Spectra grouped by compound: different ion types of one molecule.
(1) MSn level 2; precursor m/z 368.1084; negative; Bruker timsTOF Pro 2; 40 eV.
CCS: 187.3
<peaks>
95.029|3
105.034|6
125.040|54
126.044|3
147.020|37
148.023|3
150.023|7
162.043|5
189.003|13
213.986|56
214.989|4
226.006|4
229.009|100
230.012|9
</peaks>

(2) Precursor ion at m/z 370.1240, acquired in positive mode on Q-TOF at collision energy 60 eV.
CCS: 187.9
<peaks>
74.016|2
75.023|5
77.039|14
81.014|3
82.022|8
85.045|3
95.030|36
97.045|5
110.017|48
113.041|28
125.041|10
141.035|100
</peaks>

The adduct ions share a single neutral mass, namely 369.1157 from 368.1084 as [M-H]-, 369.1167 from 370.1240 as [M+H]+.
- MolecularFormula: C16H20FN3O4S
- Can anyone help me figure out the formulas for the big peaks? from the [M+H]+ precursor, 125.041 C7H6FO+, 113.041 C6H6FO+, 95.030 C6H4F+, 82.022 C5H3F+, 75.023 C6H3+
- Identify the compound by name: N-[5-(cyclohexylmethyl)-1,3,4-oxadiazol-2-yl]-2-fluoro-4-methoxybenzene-1-sulfonamide
- Structure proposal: COc1ccc(S(=O)(=O)Nc2nnc(CC3CCCCC3)o2)c(F)c1
